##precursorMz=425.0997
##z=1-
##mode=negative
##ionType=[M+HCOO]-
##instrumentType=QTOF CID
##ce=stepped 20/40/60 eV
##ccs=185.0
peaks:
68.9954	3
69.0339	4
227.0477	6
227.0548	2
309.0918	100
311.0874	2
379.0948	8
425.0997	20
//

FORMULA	C15H19F3N2O4S
FRAGMENTS	379.0948 C15H18F3N2O4S-, 309.0918 C14H17N2O4S-, 69.0339 C4H5O-, 68.9954 CF3-
GROUPS	amide, alcohol, sulfonamide, benzene ring, piperidine, trifluoromethyl
SMILES	CN(C)C(=O)c1cccc(S(=O)(=O)N2CCC(O)(C(F)(F)F)CC2)c1
